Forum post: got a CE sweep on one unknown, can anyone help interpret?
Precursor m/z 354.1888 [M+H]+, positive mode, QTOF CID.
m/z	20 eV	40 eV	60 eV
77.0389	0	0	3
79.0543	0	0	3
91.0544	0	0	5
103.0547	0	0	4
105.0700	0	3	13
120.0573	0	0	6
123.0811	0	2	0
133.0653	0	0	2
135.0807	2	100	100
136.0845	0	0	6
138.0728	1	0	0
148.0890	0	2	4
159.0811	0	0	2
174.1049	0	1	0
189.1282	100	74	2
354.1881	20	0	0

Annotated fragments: 135.0807 C9H11O+, 105.0700 C8H9+. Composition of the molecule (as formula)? C19H25F2NO3. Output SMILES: COc1cc(C2(C(=O)N3CCC(OC(F)F)C3)CCCC2)ccc1C.
